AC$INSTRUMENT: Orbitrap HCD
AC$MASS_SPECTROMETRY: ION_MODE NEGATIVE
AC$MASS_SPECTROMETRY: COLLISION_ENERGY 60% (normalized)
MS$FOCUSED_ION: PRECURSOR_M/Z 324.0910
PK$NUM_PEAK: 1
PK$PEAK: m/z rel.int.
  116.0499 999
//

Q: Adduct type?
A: [M-H]-
Q: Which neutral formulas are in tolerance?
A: C18H16ClN3O (+0.3 ppm), C10H18Cl2FN7 (-0.6 ppm), C16H21ClNO2P (-4.8 ppm); 27 CHNOPSFCl formulas within 5 ppm
Q: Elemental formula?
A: C18H16ClN3O
Q: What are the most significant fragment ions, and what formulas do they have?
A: 116.0499 C8H6N-
Q: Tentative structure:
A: Cc1cc(C(=O)NCc2ccc(Cl)cc2)n(-c2ccccc2)n1
Q: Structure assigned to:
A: N-[(4-CHLOROPHENYL)METHYL]-3-METHYL-1-PHENYL-1H-PYRAZOLE-5-CARBOXAMIDE
